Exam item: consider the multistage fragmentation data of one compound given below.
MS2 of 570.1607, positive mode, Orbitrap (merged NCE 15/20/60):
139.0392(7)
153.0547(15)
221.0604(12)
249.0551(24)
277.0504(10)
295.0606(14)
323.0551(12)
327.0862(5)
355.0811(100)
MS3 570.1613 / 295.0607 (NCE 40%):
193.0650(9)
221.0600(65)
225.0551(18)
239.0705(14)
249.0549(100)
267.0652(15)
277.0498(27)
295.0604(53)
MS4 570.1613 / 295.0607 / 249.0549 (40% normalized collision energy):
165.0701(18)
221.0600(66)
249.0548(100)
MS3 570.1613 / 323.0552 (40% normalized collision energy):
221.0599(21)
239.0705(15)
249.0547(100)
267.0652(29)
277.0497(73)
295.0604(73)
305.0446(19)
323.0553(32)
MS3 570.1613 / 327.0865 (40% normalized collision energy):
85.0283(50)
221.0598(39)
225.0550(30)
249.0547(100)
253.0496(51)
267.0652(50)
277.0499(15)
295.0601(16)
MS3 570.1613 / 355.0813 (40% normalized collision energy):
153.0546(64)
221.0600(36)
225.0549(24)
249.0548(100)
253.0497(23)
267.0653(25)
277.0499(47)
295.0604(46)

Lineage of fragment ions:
C28H28NO12+, minus C11H17NO7 gives C17H11O5+, minus CH2O2 gives C16H9O3+
C28H28NO12+, minus C10H17NO6 gives C18H11O6+
C28H28NO12+, minus C10H13NO6 gives C18H15O6+
C28H28NO12+, minus C9H13NO5 gives C19H15O7+
{"adduct": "[M+NH4]+", "formula": "C28H24O12", "class": "Phenylpropanoids and polyketides > 2-arylbenzofuran flavonoids", "np_class": "Shikimates and Phenylpropanoids / Lignans / Neolignans", "name": "Monomethyl lithospermate", "smiles": "COC(=O)C1c2c(C=CC(=O)OC(Cc3ccc(O)c(O)c3)C(=O)O)ccc(O)c2OC1c1ccc(O)c(O)c1"}
